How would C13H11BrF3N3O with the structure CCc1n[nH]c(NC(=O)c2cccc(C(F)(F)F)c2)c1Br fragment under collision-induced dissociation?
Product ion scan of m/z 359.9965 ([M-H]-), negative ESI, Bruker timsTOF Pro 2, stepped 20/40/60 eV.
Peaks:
short (0-5%): 213.962 [C6H5BrN3O-] | medium (5-30%): 199.025 | tall (30-100%): 78.919 [Br-] 280.070 [C13H9F3N3O-] 359.996 [C13H10BrF3N3O-]
